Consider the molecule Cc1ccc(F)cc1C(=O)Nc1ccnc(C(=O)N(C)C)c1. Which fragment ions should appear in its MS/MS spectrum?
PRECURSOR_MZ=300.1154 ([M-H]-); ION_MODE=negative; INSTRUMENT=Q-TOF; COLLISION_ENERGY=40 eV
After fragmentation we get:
89.0392 , 18 [C7H5-] / 109.0454 , 100 [C7H6F-] / 118.0181 , 5 / 119.0256 , 7 [C6H3N2O-] / 149.0591 , 12 / 162.0680 , 6 / 164.0824 , 64 [C8H10N3O-] / 165.0676 , 7 / 184.0565 , 5 / 190.0616 , 35 [C9H8N3O2-] / 255.0933 , 4 / 300.1142 , 40 [C16H15FN3O2-]
CCS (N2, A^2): 175.4
